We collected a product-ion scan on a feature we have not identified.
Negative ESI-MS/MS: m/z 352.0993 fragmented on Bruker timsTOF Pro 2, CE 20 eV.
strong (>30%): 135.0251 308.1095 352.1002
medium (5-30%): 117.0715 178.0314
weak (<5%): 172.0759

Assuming [M-H]-, subtracting the adduct gives 352.0993 + 1.0073 = 353.1066 Da for the neutral.
Of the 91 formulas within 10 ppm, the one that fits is C20H16FNO4 (+0.7 ppm, RDBE 13).
MS2 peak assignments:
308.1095 C19H15FNO2-, loss of carbon dioxide (CO2)
178.0314 C9H5FNO2-, loss of C11H10O2
135.0251 C8H4FO-, loss of C12H11NO3
117.0715 C9H9-, loss of C11H6FNO4
Matched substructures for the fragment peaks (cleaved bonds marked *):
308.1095 *C1CN(C(=O)c2cc3cccc(F)c3o2)CC1c1ccccc1
178.0314 *N(*)C(=O)c1cc2cccc(F)c2o1
135.0251 *c1cc2cccc(F)c2o1
Best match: O=C(O)C1CN(C(=O)c2cc3cccc(F)c3o2)CC1c1ccccc1 [C20H16FNO4]
